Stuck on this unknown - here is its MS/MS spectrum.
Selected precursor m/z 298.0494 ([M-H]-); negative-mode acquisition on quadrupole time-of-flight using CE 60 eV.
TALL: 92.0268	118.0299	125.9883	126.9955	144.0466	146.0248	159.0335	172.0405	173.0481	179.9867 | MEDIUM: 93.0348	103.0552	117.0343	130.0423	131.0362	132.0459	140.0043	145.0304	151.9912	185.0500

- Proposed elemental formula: C13H14ClNO5
- Suggested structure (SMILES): O=C(O)CC1CN(C(=O)c2cc(O)ccc2Cl)CCO1
